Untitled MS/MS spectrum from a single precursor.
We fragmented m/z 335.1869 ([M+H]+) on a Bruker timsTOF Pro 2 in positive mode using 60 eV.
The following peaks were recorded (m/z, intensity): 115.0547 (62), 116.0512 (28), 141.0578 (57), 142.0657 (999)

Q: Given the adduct [M+H]+, what is the neutral mass? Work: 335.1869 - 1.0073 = 334.1796 Da.
At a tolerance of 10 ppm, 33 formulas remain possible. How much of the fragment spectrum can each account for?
C20H22N4O +0.8 ppm, 98%
C17H23FN4O2 -2.6 ppm, 100%
C18H27N2O2P -4.2 ppm, 98%
C13H19FN10 +5.4 ppm, 98%
No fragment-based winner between C20H22N4O and C17H23FN4O2; C20H22N4O is assigned (+0.8 ppm, RDBE 12).
Consistent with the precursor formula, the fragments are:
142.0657 C10H8N+, loss of C10H15N3O
141.0578 C10H7N+, loss of C10H16N3O
Structural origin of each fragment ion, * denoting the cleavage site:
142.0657 *Cc1cccc2cccnc12
141.0578 *Cc1cccc2cccnc12
The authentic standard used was 1-{2-[(4-methyl-1H-pyrazol-1-yl)methyl]pyrrolidin-1-yl}-2-(quinolin-8-yl)ethan-1-one, C20H22N4O, SMILES Cc1cnn(CC2CCCN2C(=O)Cc2cccc3cccnc23)c1.
